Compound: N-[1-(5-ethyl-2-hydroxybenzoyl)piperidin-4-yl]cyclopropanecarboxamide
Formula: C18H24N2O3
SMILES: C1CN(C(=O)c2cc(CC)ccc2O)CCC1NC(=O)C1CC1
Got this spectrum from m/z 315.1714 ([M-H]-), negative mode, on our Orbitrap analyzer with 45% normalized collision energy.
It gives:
(84.0449,1.000)|(167.1183,0.332)|(164.0709,0.251)|(230.1178,0.247)|(85.0290,0.187)|(41.9981,0.176)|(315.1706,0.154)|(121.0653,0.064)|(146.0605,0.060)|(138.0918,0.060)|(247.1446,0.043)|(83.0496,0.038)
